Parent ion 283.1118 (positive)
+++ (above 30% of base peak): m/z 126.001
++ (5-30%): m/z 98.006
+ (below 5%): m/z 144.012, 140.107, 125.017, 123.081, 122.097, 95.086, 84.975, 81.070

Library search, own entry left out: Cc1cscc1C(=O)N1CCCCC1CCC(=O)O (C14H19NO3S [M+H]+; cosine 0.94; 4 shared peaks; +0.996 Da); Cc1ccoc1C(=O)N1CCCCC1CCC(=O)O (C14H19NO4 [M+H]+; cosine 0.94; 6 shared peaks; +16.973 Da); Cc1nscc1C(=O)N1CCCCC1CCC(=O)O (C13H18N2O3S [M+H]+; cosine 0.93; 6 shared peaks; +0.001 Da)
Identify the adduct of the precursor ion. [M+H]+
Possible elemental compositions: C13H18N2O3S (+2.5 ppm), C16H14F4 (+4.8 ppm), C10H17ClF2N4O (-4.9 ppm), C15H16F2O3 (-7.9 ppm); 30 CHNOPSFCl formulas within 10 ppm
What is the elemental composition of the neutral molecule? C13H18N2O3S
Report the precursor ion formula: C13H19N2O3S+
Write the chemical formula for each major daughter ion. 126.001 C5H4NOS+; 98.006 C4H4NS+
Detected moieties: carboxylic acid, amide, piperidine, thiazole
Predicted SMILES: Cc1nc(C(=O)N2CCCCC2CCC(=O)O)cs1
Instrument: Bruker timsTOF Pro 2
Energy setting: 40 eV
Collision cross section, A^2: 161.3
